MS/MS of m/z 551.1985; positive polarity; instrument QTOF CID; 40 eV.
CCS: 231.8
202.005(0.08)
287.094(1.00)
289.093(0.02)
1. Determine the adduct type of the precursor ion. [2M+Na]+
2. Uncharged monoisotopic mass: 264.1045
3. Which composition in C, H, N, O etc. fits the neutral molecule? C12H16N4OS
4. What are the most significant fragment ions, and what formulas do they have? 287.094 C12H16N4NaOS+, 202.005 C7H5N3NaOS+
5. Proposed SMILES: CC1CC(NC(=O)NCc2cn3ccsc3n2)C1
